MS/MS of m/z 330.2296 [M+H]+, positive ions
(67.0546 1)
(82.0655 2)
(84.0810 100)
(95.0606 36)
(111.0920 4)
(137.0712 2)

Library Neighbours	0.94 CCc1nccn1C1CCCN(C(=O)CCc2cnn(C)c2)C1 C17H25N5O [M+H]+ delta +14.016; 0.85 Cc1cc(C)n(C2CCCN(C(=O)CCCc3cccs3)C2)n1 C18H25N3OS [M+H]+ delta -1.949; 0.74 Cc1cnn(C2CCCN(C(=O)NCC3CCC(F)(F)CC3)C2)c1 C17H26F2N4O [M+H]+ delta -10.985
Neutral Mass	329.2216
Formula	C18H27N5O
Fragments	111.0920 C6H11N2+, 95.0606 C5H7N2+, 84.0810 C5H10N+
Diagnostic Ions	84.0810 = tetrahydropyridinium (piperidine type)
Rdbe	8
Smiles	CC(C)c1nccn1C1CCCN(C(=O)CCc2cnn(C)c2)C1
Instrument	Bruker timsTOF Pro 2
Collision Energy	60 eV
Ccs	174.8
